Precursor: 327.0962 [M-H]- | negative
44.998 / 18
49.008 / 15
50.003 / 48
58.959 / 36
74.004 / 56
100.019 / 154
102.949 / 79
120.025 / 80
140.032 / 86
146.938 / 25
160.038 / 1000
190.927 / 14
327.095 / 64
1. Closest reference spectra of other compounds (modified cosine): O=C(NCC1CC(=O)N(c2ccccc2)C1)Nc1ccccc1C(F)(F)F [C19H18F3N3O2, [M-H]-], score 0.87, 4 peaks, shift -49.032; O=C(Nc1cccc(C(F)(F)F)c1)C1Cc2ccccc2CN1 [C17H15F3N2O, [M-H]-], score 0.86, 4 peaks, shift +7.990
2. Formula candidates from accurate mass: C15H15F3N2O3 (0.0 ppm), C9H17FN4O8 (+1.3 ppm), C11H25N2O3PS2 (-2.9 ppm), C12H25ClN2O2S2 (-3.4 ppm); 39 CHNOPSFCl formulas within 5 ppm
3. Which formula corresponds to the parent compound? C15H15F3N2O3
4. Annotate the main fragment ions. 160.038 C7H5F3N-, 140.032 C7H4F2N-, 120.025 C7H3FN-, 100.019 C7H2N-
5. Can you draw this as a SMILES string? FC(F)(F)c1ccccc1NC(=O)NCC(OC)c1ccco1
6. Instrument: Orbitrap ID-X, MSn scans merged into one pseudo-MS2
7. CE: stepped or merged NCE 15/20/40/60
